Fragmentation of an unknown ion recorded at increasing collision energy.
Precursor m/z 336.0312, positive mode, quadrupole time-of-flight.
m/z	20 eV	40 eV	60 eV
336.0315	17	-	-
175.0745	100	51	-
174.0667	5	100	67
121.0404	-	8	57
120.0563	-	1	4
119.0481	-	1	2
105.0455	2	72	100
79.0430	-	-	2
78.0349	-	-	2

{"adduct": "[M+H]+", "fragments": "174.0667 C9H8N3O+", "formula": "C15H11Cl2N3O2", "name": "4-{5-[1-(2,4-dichlorophenoxy)ethyl]-1,2,4-oxadiazol-3-yl}pyridine", "smiles": "CC(Oc1ccc(Cl)cc1Cl)c1nc(-c2ccncc2)no1"}
